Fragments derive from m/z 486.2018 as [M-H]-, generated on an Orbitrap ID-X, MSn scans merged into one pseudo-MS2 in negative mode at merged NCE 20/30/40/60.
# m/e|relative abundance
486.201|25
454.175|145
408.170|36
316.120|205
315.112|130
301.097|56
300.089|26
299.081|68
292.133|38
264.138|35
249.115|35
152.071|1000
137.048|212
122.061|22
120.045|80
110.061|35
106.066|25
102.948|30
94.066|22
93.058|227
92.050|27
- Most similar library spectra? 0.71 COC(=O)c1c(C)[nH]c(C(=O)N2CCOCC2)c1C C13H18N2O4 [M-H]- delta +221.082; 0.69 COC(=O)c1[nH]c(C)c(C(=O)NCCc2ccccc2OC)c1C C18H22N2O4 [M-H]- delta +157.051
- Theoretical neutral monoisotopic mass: 487.2107
- Molecular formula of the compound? C28H29N3O5
- Give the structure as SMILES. COC(=O)c1[nH]c(C)c(C(O)=C2C(=O)C(=O)N(Cc3cccnc3)C2c2ccc(C(C)C)cc2)c1C
